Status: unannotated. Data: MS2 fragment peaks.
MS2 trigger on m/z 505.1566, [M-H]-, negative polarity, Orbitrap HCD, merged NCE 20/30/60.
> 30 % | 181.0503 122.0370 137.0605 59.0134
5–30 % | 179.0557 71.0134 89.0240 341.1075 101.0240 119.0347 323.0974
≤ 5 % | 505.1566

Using [M-H]-, the arithmetic 505.1566 + 1.0073 gives 506.1639 Da for M.
Searched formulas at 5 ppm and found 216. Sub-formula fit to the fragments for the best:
C16H27N8O9P 0.0 ppm, 100%
C24H33Cl2FO6 +0.1 ppm, 100%
C21H21F3N8O4 +0.2 ppm, 100%
C23H24F6N2O4 -0.3 ppm, 100%
C21H30O14 +0.6 ppm, 100%
Rather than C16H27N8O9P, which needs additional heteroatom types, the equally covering C21H30O14 is selected (+0.6 ppm, RDBE 7).
Peak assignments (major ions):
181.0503 C9H9O4-, loss of C12H20O10
179.0557 C6H11O6-, loss of C15H18O8
137.0605 C8H9O2-, loss of C13H20O12
122.0370 C7H6O2-, loss of C14H23O12
89.0240 C3H5O3-, loss of C18H24O11
71.0134 C3H3O2-, loss of C18H26O12
59.0134 C2H3O2-, loss of C19H26O12; acetate or sugar cross-ring ion
Substructures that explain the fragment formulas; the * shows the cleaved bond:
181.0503 *OC(=O)c1c(C)cc(O)cc1OC
179.0557 *OC1C(O)C(O)C(O)C(O)C1O
137.0605 *c1c(C)cc(O)cc1OC
Compound: COc1cc(O)cc(C)c1C(=O)OC1C(CO)OC(OC2C(O)C(O)C(O)C(O)C2O)C(O)C1O; Formula: C21H30O14
Superclass/class: Organic oxygen compounds > Organooxygen compounds > Carbohydrates and carbohydrate conjugates
